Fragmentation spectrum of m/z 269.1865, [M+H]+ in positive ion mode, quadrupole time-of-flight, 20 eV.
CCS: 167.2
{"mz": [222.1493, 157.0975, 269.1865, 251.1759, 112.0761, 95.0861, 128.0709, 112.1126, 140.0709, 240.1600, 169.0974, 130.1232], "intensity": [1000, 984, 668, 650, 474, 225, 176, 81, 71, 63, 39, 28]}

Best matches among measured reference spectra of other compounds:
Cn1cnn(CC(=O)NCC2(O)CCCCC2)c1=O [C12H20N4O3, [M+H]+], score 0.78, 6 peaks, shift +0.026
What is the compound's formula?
C14H24N2O3
What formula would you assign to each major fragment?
251.1759 C14H23N2O2+, 222.1493 C13H20NO2+, 157.0975 C7H13N2O2+, 112.0761 C6H10NO+, 95.0861 C7H11+
Exam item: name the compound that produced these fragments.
N-{[1-(hydroxymethyl)cyclopentyl]methyl}-3-methyl-6-oxopiperidine-3-carboxamide
Structure, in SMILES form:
CC1(C(=O)NCC2(CO)CCCC2)CCC(=O)NC1
